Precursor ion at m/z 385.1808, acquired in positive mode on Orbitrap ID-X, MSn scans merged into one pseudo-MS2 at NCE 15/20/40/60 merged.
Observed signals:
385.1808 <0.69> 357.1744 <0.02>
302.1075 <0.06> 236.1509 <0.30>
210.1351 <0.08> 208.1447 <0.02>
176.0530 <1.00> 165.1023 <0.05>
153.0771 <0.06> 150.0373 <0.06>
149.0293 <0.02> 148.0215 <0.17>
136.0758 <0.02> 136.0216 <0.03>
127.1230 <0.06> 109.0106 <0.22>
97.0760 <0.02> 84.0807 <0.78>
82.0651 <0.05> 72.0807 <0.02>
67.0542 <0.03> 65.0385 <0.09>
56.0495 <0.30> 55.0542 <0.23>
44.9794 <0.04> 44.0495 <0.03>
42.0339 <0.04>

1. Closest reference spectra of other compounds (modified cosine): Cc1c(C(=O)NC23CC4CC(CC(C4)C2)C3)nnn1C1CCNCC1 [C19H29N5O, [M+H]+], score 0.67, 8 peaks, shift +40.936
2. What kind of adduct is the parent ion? [M+H]+
3. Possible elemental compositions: C19H24N6OS (+0.8 ppm), C16H31ClFN2O3P (-2.5 ppm), C13H27Cl2FN8 (+4.0 ppm); 43 CHNOPSFCl formulas within 5 ppm
4. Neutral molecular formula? C19H24N6OS
5. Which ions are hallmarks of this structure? 84.0807 = tetrahydropyridinium (piperidine type)
6. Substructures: amide, secondary amine, benzene ring, piperidine, thiazole
7. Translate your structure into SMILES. Cc1c(C(=O)NC(C)Cc2nc3ccccc3s2)nnn1C1CCNCC1
